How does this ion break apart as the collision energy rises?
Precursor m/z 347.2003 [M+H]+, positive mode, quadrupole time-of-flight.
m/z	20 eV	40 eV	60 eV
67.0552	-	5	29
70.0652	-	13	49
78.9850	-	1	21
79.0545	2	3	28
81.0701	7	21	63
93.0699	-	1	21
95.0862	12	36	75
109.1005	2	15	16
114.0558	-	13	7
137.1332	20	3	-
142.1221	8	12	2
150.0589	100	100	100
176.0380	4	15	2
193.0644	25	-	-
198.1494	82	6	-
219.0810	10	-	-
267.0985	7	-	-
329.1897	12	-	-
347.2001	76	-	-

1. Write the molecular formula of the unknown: C16H30N2O4S
2. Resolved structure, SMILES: CCC(CC)C1CC(NC(=O)N2CCS(=O)(=O)CC2C)CCO1
